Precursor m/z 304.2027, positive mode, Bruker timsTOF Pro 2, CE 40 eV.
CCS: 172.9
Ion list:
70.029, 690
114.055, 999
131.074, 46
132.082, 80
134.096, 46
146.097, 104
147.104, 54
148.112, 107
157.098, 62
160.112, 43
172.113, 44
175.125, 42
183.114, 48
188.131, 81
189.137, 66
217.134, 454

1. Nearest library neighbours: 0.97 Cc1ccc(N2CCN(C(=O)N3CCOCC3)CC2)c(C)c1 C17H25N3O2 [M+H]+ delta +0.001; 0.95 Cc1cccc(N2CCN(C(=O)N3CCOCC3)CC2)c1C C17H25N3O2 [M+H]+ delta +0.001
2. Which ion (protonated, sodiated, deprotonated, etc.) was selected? [M+H]+
3. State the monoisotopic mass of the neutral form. 303.1947
4. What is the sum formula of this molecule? C17H25N3O2
5. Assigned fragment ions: 217.134 C13H17N2O+; 114.055 C5H8NO2+; 70.029 C3H4NO+
6. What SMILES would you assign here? Cc1cc(C)cc(N2CCN(C(=O)N3CCOCC3)CC2)c1
